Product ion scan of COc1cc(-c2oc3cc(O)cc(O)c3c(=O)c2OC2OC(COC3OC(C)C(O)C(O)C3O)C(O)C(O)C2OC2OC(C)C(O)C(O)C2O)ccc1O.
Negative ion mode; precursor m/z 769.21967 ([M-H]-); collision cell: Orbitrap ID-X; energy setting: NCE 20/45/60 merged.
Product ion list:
over 30%: m/z 314.04248 [C16H10O7-], 299.01947 [C15H7O7-], 271.02477 [C14H7O6-]
5 to 30%: m/z 243.02972, 315.05017 [C16H11O7-], 285.04027 [C15H9O6-], 255.03001 [C14H7O5-], 300.02720 [C15H8O7-]
up to 5%: m/z 257.04523 [C14H9O5-], 769.22028 [C34H41O20-], 151.00329 [C7H3O4-], 286.04763 [C15H10O6-]
